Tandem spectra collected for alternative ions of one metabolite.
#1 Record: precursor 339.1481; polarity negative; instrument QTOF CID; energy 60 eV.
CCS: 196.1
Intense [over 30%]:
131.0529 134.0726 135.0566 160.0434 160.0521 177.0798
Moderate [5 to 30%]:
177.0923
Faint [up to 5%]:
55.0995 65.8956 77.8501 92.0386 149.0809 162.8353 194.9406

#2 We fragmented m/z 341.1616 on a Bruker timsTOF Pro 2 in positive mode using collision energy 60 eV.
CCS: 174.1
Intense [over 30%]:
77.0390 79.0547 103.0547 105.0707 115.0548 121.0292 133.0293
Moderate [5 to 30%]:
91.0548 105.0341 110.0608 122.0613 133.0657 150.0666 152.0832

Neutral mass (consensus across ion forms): 340.1554 from 339.1481 as [M-H]-; 340.1543 from 341.1616 as [M+H]+
Molecular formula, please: C18H20N4O3
For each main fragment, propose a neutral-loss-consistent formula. from the [M+H]+ precursor, 133.0293 C8H5O2+; 115.0548 C9H7+; 105.0707 C8H9+; 103.0547 C8H7+; 77.0390 C6H5+
Suggested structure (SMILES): C=CCOc1ccccc1C(=O)N1CCC(c2cc(O)nc(N)n2)C1
